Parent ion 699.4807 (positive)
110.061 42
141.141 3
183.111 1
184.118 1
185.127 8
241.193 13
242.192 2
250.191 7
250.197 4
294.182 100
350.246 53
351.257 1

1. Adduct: [2M+H]+
2. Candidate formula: C19H31N3O3
3. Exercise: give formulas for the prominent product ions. 350.246 C19H32N3O3+, 294.182 C15H24N3O3+, 250.191 C14H24N3O+, 185.127 C9H17N2O2+, 110.061 C6H8NO+
4. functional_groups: secondary amine; carbamate
5. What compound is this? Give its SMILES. C1CC2(CCC1NCc1c(C)noc1C)CN(C(=O)OC(C)(C)C)C2
6. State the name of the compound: tert-butyl 7-{[(3,5-dimethyl-1,2-oxazol-4-yl)methyl]amino}-2-azaspiro[3.5]nonane-2-carboxylate
7. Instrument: Bruker timsTOF Pro 2
8. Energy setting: 40 eV
9. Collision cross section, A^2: 268.1
